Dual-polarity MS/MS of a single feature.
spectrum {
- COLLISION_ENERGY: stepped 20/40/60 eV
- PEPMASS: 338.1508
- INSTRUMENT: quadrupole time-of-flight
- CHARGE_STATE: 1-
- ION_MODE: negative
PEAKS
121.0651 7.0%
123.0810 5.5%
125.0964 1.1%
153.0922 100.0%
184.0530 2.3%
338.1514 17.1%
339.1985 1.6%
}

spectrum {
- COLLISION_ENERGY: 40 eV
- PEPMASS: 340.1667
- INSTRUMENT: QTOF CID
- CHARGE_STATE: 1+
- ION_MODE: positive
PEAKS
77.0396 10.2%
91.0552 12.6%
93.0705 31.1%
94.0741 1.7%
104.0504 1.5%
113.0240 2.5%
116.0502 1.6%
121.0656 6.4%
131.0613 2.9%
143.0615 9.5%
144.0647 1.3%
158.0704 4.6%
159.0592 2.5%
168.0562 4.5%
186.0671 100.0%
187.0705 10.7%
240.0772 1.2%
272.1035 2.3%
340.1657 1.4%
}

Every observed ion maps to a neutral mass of 339.1581 from 338.1508 as [M-H]-, 339.1594 from 340.1667 as [M+H]+.
What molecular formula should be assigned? C19H21N3O3. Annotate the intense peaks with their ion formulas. from the [M+H]+ precursor, 186.0671 C10H8N3O+; 143.0615 C9H7N2+; 93.0705 C7H9+; 91.0552 C7H7+; 77.0396 C6H5+. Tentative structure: COC(=O)C1(C(=O)Nc2cnn(-c3ccccc3)c2)CC2(CCC2)C1.
